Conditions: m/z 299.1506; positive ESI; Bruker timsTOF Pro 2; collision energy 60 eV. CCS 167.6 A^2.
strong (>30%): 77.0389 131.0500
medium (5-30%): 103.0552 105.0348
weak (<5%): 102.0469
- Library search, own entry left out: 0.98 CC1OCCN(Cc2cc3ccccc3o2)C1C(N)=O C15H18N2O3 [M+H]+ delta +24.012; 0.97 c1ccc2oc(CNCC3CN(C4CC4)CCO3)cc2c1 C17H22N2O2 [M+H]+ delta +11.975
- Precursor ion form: [M+H]+
- Formulas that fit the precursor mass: C13H27FO2S2 (-1.1 ppm), C9H18N10S (-1.1 ppm), C16H18N4O2 (+1.2 ppm), C12H23FO7 (+1.8 ppm); 27 CHNOPSFCl formulas within 10 ppm
- What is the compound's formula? C16H18N4O2
- Which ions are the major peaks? 131.0500 C9H7O+, 103.0552 C8H7+, 77.0389 C6H5+
- Compound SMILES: Cn1cnnc1C1CN(Cc2cc3ccccc3o2)CCO1
